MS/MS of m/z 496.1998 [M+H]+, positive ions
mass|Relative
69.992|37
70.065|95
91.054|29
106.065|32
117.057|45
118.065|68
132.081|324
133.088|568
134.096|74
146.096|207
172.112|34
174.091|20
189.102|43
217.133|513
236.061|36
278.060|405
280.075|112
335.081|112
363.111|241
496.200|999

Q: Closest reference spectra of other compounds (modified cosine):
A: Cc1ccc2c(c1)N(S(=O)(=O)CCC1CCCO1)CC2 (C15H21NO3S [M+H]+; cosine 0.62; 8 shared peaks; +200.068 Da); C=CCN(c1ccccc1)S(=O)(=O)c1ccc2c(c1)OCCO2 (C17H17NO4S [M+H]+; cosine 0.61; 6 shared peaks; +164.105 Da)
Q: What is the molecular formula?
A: C25H29N5O4S
Q: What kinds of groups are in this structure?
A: amide, aniline nitrogen, sulfonamide, benzene ring, pyrrolidine
Q: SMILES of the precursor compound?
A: O=C(NCCCN1CCCc2ccccc21)c1nnc(-c2ccc(S(=O)(=O)N3CCCC3)cc2)o1
Q: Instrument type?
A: Orbitrap ID-X, MSn scans merged into one pseudo-MS2
Q: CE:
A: stepped or merged NCE 15/20/30/40/60
